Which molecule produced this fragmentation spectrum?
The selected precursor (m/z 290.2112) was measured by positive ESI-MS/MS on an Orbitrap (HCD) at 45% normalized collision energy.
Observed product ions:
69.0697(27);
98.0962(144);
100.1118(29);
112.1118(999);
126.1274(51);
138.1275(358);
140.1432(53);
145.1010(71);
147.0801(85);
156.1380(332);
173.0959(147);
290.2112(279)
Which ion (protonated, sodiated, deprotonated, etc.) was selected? [M+H]+. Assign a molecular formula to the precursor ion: C18H28NO2+. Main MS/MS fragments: 173.0959 C12H13O+; 156.1380 C9H18NO+; 138.1275 C9H16N+; 112.1118 C7H14N+; 98.0962 C6H12N+. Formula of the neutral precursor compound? C18H27NO2. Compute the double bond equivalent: 6. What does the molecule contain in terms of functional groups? alcohol; tertiary amine; benzene ring; piperidine. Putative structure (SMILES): CC1CCCN(CC(O)COc2ccc3c(c2)CCC3)C1.
